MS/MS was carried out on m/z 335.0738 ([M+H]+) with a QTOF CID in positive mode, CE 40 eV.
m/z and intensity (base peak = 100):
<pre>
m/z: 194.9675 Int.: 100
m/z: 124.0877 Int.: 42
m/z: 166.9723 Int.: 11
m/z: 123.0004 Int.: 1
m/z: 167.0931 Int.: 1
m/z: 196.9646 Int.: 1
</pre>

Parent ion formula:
C15H16ClN4OS+
Formula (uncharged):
C15H15ClN4OS
Substructures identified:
amide; benzene ring; thiophene; aryl chloride
Deduced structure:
CC(CNC(=O)c1sc2ccccc2c1Cl)c1nncn1C
